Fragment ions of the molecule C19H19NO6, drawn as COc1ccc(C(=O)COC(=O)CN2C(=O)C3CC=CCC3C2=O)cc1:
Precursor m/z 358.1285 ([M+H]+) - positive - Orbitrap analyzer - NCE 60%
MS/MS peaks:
mass,abundance,Ion
58.0286,20,C2H4NO+
79.0540,100,C6H7+
91.0541,4,C7H7+
93.0697,6,C7H9+
107.0490,5,C7H7O+
121.0647,5,C8H9O+
164.0705,9,C9H10NO2+
182.0812,7,C9H12NO3+
